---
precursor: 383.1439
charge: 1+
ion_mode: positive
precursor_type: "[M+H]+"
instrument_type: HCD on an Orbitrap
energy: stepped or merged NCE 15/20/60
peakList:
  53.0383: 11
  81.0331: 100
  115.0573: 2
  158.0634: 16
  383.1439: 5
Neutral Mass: 382.1351
Candidate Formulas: C21H20ClFN4 (+1.5 ppm), C21H22N2O3S (+4.0 ppm), C14H22F3N4O3P (-4.0 ppm); 62 CHNOPSFCl formulas within 5 ppm
Formula: C21H22N2O3S
Smiles: O=C(c1cc(-c2ccccc2)on1)N1CCC(CSCc2ccco2)CC1
